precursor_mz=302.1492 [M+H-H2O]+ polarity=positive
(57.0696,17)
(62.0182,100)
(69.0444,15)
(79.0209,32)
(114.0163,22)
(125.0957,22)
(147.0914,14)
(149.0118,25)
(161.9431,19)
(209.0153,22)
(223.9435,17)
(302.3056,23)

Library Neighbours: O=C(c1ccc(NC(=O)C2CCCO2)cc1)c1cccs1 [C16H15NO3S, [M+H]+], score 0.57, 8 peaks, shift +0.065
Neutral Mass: 319.1532
Formula: C16H21N3O4
Instrument: Orbitrap ID-X
Collision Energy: 30% (normalized)
